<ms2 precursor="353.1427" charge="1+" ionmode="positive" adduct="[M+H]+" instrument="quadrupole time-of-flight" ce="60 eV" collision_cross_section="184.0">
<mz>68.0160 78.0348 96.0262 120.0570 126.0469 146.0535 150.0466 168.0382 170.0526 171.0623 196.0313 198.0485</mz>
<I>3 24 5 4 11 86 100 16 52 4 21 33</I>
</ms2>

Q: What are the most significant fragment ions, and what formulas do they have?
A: 198.0485 C8H6F2N3O+, 196.0313 C8H4F2N3O+, 170.0526 C7H6F2N3+, 168.0382 C7H4F2N3+, 150.0466 C7H5FN3+
Q: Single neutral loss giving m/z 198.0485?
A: C8H13NO2
Q: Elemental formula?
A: C16H18F2N4O3
Q: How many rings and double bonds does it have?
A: 9
Q: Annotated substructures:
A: amide, pyridine, morpholine
Q: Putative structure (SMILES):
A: C1N(C(=O)c2ccc3nnc(C(F)F)n3c2)CCOC12CCOCC2
